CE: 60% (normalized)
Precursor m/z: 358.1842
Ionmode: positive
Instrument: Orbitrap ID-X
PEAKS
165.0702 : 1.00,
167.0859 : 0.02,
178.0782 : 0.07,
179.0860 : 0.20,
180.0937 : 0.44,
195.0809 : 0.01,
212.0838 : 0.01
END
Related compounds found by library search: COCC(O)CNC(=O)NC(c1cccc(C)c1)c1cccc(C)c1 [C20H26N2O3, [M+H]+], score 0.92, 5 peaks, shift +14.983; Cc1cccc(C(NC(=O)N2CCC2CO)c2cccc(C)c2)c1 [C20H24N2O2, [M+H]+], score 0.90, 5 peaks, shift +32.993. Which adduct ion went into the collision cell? [M+H]+. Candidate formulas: C15H26F3NO5 (+1.7 ppm), C21H27NO2S (+1.9 ppm), C16H22F3N5O (-2.0 ppm), C16H28ClN5S (+4.3 ppm), C18H25F2NO4 (+4.9 ppm); 21 CHNOPSFCl formulas within 5 ppm. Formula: C21H27NO2S. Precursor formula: C21H28NO2S+. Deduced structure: Cc1ccc(C(NC2CCCCC2)c2cccc(S(C)(=O)=O)c2)cc1. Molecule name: N-[(3-methanesulfonylphenyl)(4-methylphenyl)methyl]cyclohexanamine.
